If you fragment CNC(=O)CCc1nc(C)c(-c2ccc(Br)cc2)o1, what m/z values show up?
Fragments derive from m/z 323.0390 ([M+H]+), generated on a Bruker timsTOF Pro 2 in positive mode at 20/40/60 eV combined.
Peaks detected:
102.047[26], 115.055[2], 116.063[7], 180.966[100], 194.981[3], 249.987[25], 291.998[76], 305.029[7], 323.039[34]
